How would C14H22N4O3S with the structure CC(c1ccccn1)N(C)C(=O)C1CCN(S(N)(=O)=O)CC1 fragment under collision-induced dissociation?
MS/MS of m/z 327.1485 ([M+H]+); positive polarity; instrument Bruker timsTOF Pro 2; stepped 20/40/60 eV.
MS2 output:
big peaks (>30%)	106.0659 / 137.1078 / 248.1764 / 327.1492
mid-size peaks (5-30%)	78.0348 / 82.0660 / 84.0816 / 163.0541 / 191.0490 / 310.1230
small peaks (<5%)	80.0504 / 205.0648
CCS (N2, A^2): 167.9
